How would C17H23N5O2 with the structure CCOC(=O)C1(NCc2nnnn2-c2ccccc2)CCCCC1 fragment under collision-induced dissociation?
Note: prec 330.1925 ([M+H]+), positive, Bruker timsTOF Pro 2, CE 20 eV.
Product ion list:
HIGH, over 30% at m/z 156.139 [C9H18NO+].
MID, 5 to 30% at m/z 184.134 [C10H18NO2+]; 110.097 [C7H12N+].
LOW, up to 5% at m/z 199.124; 112.112 [C7H14N+].
